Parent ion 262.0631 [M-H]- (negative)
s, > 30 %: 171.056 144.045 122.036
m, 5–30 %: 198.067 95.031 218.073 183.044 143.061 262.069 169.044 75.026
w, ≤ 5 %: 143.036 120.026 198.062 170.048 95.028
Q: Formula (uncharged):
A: C12H10FN3O3
Q: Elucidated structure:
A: c1(C(=O)Nc2cnn(CC(=O)O)c2)ccccc1F
Q: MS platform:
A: Bruker timsTOF Pro 2
Q: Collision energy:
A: 20/40/60 eV combined
Q: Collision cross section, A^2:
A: 161.2
